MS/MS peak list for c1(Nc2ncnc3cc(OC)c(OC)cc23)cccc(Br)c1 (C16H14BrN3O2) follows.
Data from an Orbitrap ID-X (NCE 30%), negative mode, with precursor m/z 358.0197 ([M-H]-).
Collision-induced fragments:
strong (>30%): 327.9714 342.9947
medium (5-30%): 313.9921 341.9867 358.0181
weak (<5%): 78.9185
